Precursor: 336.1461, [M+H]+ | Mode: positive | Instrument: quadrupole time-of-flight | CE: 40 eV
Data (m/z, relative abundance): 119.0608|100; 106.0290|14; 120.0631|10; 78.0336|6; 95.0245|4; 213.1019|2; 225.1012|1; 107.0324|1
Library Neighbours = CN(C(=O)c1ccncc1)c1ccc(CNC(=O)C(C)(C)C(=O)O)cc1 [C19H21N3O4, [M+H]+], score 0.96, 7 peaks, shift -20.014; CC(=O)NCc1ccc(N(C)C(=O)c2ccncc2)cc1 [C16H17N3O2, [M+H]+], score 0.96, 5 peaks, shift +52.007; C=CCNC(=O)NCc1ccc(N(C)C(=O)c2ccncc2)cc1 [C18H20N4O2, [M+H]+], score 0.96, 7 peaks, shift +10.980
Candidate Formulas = C18H17N5O2 (+1.8 ppm), C12H25ClF3N3S (-6.4 ppm), C14H23ClFN3O3 (-7.1 ppm); 50 CHNOPSFCl formulas within 10 ppm
Formula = C18H17N5O2
Smiles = CN(C(=O)c1ccncc1)c1ccc(CNC(=O)c2cc[nH]n2)cc1
